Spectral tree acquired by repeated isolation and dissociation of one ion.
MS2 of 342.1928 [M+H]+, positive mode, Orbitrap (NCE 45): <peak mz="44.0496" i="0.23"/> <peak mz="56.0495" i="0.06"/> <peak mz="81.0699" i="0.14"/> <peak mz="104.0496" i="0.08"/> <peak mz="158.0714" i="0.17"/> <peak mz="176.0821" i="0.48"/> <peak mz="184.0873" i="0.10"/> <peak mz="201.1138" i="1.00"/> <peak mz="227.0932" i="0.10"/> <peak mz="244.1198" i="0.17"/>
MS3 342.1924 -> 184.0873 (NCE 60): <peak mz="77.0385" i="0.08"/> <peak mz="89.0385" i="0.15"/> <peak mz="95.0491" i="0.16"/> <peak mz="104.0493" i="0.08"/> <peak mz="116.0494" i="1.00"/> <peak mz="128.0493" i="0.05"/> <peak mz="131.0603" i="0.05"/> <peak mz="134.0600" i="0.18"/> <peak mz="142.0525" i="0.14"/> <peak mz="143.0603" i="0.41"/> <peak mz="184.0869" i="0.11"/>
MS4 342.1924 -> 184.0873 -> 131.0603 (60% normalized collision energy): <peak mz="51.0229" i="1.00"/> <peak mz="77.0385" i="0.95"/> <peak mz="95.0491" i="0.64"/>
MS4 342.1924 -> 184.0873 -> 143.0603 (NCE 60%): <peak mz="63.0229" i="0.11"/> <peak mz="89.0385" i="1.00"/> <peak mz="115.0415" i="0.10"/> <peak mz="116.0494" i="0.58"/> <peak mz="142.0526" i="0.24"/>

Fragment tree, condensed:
C18H24N5O2+ -(C7H14N2O2)-> C11H10N3+ -(C3H3N)-> C8H7N2+
C18H24N5O2+ -(C7H14N2O2)-> C11H10N3+ -(C2H3N)-> C9H7N2+
{"formula": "C18H23N5O2", "smiles": "O=C(NC1CCC(O)CC1)N1CCn2c(nnc2-c2ccccc2)C1"}
